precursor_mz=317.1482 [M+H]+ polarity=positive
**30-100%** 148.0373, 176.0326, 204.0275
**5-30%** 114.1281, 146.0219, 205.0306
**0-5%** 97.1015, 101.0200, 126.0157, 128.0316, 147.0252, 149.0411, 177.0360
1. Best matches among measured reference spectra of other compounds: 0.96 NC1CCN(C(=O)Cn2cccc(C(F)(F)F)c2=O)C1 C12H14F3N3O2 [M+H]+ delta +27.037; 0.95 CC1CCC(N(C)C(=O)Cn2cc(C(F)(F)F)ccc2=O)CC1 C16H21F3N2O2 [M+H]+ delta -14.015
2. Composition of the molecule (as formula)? C15H19F3N2O2
3. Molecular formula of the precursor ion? C15H20F3N2O2+
4. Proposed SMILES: C(C(=O)NC1CCCCC1C)n1cccc(C(F)(F)F)c1=O
5. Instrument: Bruker timsTOF Pro 2
6. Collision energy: 20/40/60 eV combined
7. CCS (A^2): 172.8
